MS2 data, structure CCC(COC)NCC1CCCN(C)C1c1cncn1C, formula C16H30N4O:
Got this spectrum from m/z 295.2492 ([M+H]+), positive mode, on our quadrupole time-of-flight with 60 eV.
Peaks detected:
98.0971	999
95.0608	928
121.0764	631
109.0760	612
94.0654	391
107.0595	387
149.1072	387
135.0922	368
